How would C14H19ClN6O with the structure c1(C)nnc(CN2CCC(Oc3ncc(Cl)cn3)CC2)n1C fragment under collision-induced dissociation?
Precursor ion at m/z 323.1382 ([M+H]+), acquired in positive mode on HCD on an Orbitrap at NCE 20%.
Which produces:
96.0806(44) = C6H10N+
193.1446(100) = C10H17N4+
226.0742(92) = C10H13ClN3O+
323.1381(21) = C14H20ClN6O+
